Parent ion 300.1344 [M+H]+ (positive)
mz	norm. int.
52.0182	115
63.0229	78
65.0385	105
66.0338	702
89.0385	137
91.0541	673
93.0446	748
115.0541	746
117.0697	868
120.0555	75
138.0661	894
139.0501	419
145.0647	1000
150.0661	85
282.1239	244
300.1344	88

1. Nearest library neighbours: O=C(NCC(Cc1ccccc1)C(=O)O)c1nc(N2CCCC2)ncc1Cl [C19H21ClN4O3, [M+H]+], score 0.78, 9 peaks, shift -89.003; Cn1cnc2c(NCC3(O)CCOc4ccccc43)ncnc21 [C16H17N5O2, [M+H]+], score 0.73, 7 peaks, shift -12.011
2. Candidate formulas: C16H17N3O3 (+0.4 ppm), C13H21ClF3NO (+2.5 ppm), C13H18FN3O4 (-3.4 ppm), C10H18N7O2P (+3.9 ppm), C13H24ClF2NS (-5.0 ppm); 16 CHNOPSFCl formulas within 5 ppm
3. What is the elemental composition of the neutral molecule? C16H17N3O3
4. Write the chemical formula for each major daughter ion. 282.1239 C16H16N3O2+; 145.0647 C10H9O+; 138.0661 C6H8N3O+; 117.0697 C9H9+; 115.0541 C9H7+; 93.0446 C5H5N2+; 91.0541 C7H7+; 89.0385 C7H5+
5. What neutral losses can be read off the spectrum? H2O (water) to 282.1239
6. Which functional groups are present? carboxylic acid; amide; benzene ring; pyrimidine
7. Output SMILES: Cc1cc(C(=O)NCC(Cc2ccccc2)C(=O)O)ncn1
8. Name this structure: 2-benzyl-3-[(6-methylpyrimidin-4-yl)formamido]propanoic acid
9. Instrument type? Orbitrap ID-X, MSn scans merged into one pseudo-MS2
10. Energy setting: NCE 15/20/40/60 merged
